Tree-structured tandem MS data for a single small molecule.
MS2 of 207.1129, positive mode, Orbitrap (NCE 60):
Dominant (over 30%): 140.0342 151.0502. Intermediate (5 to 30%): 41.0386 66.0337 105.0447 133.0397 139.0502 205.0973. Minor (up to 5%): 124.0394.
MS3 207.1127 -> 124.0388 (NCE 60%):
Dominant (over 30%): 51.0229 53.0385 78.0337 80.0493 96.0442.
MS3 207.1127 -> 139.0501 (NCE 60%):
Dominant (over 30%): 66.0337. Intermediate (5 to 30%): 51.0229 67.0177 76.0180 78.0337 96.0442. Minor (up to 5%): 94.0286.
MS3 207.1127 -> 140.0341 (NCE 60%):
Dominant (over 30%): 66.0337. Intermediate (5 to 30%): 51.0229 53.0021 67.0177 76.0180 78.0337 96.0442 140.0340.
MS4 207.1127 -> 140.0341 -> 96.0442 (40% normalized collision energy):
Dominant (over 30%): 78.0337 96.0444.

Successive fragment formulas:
C11H15N2O2+ -(C5H9N)-> C6H6NO2+
C11H15N2O2+ -(C5H8)-> C6H7N2O2+
Q: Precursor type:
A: [M+H]+
Q: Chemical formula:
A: C11H14N2O2
Q: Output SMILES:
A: CC1CCN(c2cc(C(=O)O)ccn2)C1
Q: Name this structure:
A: 2-(3-methylpyrrolidin-1-yl)pyridine-4-carboxylic acid
